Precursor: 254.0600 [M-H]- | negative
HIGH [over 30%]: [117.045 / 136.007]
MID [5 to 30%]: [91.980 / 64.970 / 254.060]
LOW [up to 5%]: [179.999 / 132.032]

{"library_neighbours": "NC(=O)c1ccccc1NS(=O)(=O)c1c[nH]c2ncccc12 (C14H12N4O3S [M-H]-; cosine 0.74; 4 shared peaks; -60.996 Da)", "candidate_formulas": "C9H15ClFNO4 (-0.3 ppm), C8H15FNO5P (+0.3 ppm), C10H13N3O3S (-1.9 ppm), C8H7F2N7O (-2.9 ppm), C11H14NO4P (+4.8 ppm); 13 CHNOPSFCl formulas within 5 ppm", "formula": "C10H13N3O3S", "precursor_ion": "C10H12N3O3S-", "fragments": "136.007 C3H6NO3S-; 117.045 C7H5N2-; 91.980 CH2NO2S-; 64.970 HO2S-", "rdbe": "6", "smiles": "CC(O)CNS(=O)(=O)c1c[nH]c2ncccc12", "instrument": "Orbitrap ID-X", "collision_energy": "NCE 30"}
